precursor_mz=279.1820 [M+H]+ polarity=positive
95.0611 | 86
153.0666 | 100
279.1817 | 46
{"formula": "C14H22N4O2", "fragments": "153.0666 C7H9N2O2+, 95.0611 C5H7N2+", "groups": "amide; primary amine; pyrrolidine; imidazole", "smiles": "Cn1ccnc1COCC(=O)N1CC(N)C2(CCC2)C1", "name": "1-{8-amino-6-azaspiro[3.4]octan-6-yl}-2-[(1-methyl-1H-imidazol-2-yl)methoxy]ethan-1-one", "instrument": "Bruker timsTOF Pro 2", "collision_energy": "20 eV", "ccs": "167.9"}
